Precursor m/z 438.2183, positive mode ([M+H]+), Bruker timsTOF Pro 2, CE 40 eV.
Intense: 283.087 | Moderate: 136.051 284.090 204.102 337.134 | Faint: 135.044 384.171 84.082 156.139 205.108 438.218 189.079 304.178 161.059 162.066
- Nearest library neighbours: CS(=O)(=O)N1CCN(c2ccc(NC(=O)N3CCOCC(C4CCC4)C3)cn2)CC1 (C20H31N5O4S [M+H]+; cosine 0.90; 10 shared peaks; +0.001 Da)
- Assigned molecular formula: C20H31N5O4S
- Which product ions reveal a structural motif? 84.082 = tetrahydropyridinium (piperidine type)
- What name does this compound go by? 3-(cyclopropylmethoxy)-N-[6-(4-methanesulfonylpiperazin-1-yl)pyridin-3-yl]piperidine-1-carboxamide
- Annotated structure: C(=O)(Nc1ccc(N2CCN(S(C)(=O)=O)CC2)nc1)N1CCCC(OCC2CC2)C1
